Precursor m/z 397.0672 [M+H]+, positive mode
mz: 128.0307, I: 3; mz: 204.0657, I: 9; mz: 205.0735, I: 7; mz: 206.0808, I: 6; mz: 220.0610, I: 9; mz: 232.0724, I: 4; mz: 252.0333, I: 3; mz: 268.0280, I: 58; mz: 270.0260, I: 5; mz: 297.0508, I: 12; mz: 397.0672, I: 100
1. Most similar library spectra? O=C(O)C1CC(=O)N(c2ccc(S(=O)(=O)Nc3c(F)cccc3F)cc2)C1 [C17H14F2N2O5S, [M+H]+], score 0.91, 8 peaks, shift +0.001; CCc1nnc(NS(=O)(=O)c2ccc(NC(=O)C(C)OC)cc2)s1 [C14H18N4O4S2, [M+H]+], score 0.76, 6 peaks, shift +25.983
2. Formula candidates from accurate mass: C10H20ClF2N4O4PS (-0.1 ppm), C17H14F2N2O5S (+2.0 ppm), C11H15F2N6O4PS (+4.6 ppm), C13H23Cl2FO6S (+5.8 ppm), C22H14ClFO4 (+8.7 ppm); 232 CHNOPSFCl formulas within 10 ppm
3. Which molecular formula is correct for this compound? C17H14F2N2O5S
4. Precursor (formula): C17H15F2N2O5S+
5. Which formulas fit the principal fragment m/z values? 268.0280 C11H10NO5S+, 204.0657 C11H10NO3+, 128.0307 C6H4F2N+
6. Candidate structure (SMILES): O=C(O)C1CC(=O)N(c2ccc(S(=O)(=O)Nc3ccc(F)cc3F)cc2)C1
7. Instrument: Bruker timsTOF Pro 2
8. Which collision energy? 20 eV
9. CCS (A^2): 190.8
